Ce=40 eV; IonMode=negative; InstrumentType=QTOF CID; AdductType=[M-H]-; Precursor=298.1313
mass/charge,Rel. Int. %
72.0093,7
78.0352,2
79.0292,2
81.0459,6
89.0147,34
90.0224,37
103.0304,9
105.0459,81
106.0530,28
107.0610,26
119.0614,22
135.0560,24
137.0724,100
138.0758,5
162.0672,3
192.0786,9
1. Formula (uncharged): C15H17N5O2
2. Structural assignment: Cn1c(C#N)ccc1C(=O)NCC1CCOC1c1cn[nH]c1
3. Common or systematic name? 5-cyano-1-methyl-N-{[(2S,3R)-2-(1H-pyrazol-4-yl)oxolan-3-yl]methyl}-1H-pyrrole-2-carboxamide
